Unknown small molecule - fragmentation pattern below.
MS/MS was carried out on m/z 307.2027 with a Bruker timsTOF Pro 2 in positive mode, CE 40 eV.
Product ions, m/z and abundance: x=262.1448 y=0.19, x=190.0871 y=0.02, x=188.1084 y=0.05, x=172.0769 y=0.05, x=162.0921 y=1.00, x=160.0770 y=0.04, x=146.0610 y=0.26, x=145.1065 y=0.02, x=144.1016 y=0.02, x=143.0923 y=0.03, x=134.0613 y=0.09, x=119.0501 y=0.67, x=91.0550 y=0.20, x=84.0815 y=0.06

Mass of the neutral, [M+H]+ basis: 307.2027 - 1.0073 = 306.1954 Da
Note: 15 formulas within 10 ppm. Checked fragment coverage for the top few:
C10H26N8OS +1.3 ppm, 13%
C17H26N2O3 +3.5 ppm, 95%
C15H23FN6 -4.6 ppm, 46%
C10H23FN8O2 +8.6 ppm, 16%
C22H26O -9.6 ppm, 32%
Annotation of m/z 119.0501 as C8H7O+ requires C17H26N2O3; C15H23FN6 cannot supply it.
Consensus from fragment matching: C17H26N2O3 (+3.5 ppm error, RDBE 6).
Peak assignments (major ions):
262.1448 C15H20NO3+, loss of dimethylamine or ethylamine (C2H7N)
162.0921 C10H12NO+, loss of C7H15NO2
146.0610 C9H8NO+, loss of C8H19NO2
134.0613 C8H8NO+, loss of C9H19NO2
119.0501 C8H7O+, loss of C9H20N2O2
91.0550 C7H7+, loss of C10H20N2O3; benzyl/tropylium
84.0815 C5H10N+, loss of C12H17NO3
The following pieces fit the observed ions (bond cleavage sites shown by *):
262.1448 *C(=O)c1ccccc1CN1CC(CO)OC(C)(C)C1
162.0921 *Cc1ccccc1C(=O)N(C)C
146.0610 *c1ccccc1C(=O)N(C)C
119.0501 *Cc1ccccc1C(*)=O
All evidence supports C17H26N2O3 with the connectivity CN(C)C(=O)c1ccccc1CN1CC(CO)OC(C)(C)C1.
